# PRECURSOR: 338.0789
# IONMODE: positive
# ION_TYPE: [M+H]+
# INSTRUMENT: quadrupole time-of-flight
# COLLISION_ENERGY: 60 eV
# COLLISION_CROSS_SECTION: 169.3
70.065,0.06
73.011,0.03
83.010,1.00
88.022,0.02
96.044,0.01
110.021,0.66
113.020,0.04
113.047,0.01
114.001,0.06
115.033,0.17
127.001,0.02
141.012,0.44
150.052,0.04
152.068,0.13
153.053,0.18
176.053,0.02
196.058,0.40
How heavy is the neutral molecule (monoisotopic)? 337.0708
Which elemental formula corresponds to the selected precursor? C12H15F3N3O3S+
Neutral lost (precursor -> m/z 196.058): C5H6N2OS
Any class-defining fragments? 70.065 = pyrrolinium (proline/pyrrolidine immonium)
Empirical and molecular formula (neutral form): C12H14F3N3O3S
SMILES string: Cc1csc(NC(=O)C2CCCN2C(=O)OCC(F)(F)F)n1
